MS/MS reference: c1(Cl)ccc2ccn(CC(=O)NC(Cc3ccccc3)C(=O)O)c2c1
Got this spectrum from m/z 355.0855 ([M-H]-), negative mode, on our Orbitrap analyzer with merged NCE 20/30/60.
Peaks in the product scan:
- ABUNDANT [over 30%]: 41.998 [CNO-], 150.010 [C8H5ClN-], 164.070 [C9H10NO2-], 207.031 [C10H8ClN2O-], 355.083 [C19H16ClN2O3-]
- LESS ABUNDANT [5 to 30%]: 72.008 [C2H2NO2-], 147.044 [C9H7O2-], 311.094 [C18H16ClN2O-]
